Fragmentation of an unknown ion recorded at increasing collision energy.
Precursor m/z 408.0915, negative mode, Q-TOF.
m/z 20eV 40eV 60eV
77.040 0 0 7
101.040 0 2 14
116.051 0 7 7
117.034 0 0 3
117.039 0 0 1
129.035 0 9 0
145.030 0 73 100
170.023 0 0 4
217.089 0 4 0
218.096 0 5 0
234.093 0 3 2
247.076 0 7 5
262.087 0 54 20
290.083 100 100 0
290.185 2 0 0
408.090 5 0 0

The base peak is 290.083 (C18H12NO3-) when the collision energy is low and 145.030 (C9H5O2-) when it is high.
adduct	[M-H]-
formula	C22H19NO5S
smiles	Cc1ccc(C2c3c(oc4ccccc4c3=O)C(=O)N2C2CCS(=O)(=O)C2)cc1
